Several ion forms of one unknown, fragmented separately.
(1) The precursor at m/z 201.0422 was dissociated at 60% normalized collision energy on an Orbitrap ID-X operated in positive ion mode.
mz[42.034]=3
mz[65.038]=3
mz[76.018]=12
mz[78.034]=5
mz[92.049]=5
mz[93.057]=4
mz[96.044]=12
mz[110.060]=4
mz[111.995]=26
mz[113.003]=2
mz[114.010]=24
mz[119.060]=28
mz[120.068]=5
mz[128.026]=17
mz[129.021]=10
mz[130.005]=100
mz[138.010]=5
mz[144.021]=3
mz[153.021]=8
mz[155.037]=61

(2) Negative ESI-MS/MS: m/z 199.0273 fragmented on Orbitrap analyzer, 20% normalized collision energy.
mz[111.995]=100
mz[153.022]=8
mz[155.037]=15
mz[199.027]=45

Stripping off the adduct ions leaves 200.0349 from 201.0422 as [M+H]+; 200.0346 from 199.0273 as [M-H]-.
Formula	C8H9ClN2O2
Fragments	from the [M+H]+ precursor, 155.037 C7H8ClN2+; 119.060 C7H7N2+; 114.010 C5H5ClN+; 111.995 C5H3ClN+; 76.018 C5H2N+
Smiles	CN(CC(=O)O)c1ccc(Cl)cn1
